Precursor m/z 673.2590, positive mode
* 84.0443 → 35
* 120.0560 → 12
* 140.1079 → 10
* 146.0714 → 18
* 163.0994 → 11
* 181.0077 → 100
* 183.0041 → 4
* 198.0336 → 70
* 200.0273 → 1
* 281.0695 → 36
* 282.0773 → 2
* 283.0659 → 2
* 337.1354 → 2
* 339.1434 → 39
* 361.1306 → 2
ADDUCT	[2M+H]+
FORMULA	C15H20N4O3S
FRAGMENTS	146.0714 C8H8N3+; 120.0560 C6H6N3+; 84.0443 C4H6NO+
RDBE	8
GROUPS	amide; lactam; thioether; pyrimidine
SMILES	CC(C)(C)N1CC(NC(=O)c2cnc3n(c2=O)CCS3)CC1=O
INSTRUMENT	Bruker timsTOF Pro 2
COLLISION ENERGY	60 eV
CCS	250.1
